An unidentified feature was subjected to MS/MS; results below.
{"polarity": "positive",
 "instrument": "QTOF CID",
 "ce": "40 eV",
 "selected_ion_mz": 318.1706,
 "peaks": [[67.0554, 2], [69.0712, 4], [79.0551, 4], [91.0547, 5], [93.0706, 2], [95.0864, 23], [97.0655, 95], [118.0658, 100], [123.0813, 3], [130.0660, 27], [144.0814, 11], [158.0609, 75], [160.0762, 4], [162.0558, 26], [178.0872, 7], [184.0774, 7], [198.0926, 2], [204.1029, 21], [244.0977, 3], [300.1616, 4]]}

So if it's [M+H]+, the molecule itself is 318.1706 - 1.0073 = 317.1633 Da.
10 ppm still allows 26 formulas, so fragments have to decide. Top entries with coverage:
C11H23N7O2S -0.2 ppm, 61%
C18H23NO4 +1.9 ppm, 96%
C16H20FN5O -5.9 ppm, 82%
C11H20FN7O3 +6.8 ppm, 63%
The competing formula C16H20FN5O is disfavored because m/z 162.0558, explained by C18H23NO4 as C9H8NO2+, is not a subformula ion of it.
Highest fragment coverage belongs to C18H23NO4, which deviates by +1.9 ppm and has RDBE 8.
With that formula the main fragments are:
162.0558 C9H8NO2+, loss of C9H16O2
158.0609 C10H8NO+, loss of C8H16O3
130.0660 C9H8N+, loss of C9H16O4
118.0658 C8H8N+, loss of C10H16O4
97.0655 C6H9O+, loss of C12H15NO3
Identified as CC1OC(C)C(C(=O)N2CC(CC(=O)O)c3ccccc32)C1C (molecular formula C18H23NO4).
